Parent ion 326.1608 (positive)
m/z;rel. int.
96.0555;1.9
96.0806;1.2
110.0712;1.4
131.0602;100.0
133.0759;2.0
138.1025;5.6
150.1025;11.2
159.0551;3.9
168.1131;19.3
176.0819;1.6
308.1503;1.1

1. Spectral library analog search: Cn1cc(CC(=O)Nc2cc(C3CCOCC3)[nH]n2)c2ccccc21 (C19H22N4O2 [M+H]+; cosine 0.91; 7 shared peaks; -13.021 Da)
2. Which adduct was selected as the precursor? [M+H]+
3. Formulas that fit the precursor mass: C17H27NOS2 (+0.4 ppm), C14H23ClF3N3 (+0.8 ppm), C17H19N5O2 (-1.1 ppm), C16H23NO6 (+3.0 ppm), C11H25Cl2N7 (-4.1 ppm); 15 CHNOPSFCl formulas within 5 ppm
4. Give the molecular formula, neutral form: C17H19N5O2
5. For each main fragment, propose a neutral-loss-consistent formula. 168.1131 C8H14N3O+; 150.1025 C8H12N3+; 131.0602 C8H7N2+
6. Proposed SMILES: O=C(Cc1ccc2cn[nH]c2c1)Nc1cc(C2CCOCC2)[nH]n1
7. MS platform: Orbitrap ID-X
8. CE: NCE 45%
